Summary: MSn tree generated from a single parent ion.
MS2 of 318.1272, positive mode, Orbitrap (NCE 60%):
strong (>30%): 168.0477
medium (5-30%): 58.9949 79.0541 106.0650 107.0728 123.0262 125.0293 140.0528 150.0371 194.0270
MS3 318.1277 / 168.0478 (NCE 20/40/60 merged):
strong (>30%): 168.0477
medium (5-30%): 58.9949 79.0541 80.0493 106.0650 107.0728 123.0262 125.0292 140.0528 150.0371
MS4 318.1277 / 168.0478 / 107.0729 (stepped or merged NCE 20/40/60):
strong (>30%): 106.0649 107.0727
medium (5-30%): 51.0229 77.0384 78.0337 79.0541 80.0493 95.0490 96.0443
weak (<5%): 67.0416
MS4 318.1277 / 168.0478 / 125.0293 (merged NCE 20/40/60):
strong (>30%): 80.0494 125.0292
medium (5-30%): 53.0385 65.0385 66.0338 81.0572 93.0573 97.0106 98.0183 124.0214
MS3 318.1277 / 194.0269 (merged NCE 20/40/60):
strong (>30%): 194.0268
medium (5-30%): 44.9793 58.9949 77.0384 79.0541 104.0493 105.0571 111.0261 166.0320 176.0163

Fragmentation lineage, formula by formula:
C16H20N3O2S+, minus C8H10N2O gives C8H10NOS+, minus CHOS gives C7H9N+
C16H20N3O2S+, minus C8H10N2O gives C8H10NOS+, minus C2H3O gives C6H7NS+
C16H20N3O2S+, minus C7H12N2 gives C9H8NO2S+
{"adduct": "[M+H]+", "formula": "C16H19N3O2S", "smiles": "CCc1c(C)sc(NC(=O)Nc2ccc(C)cc2)c1C(N)=O"}
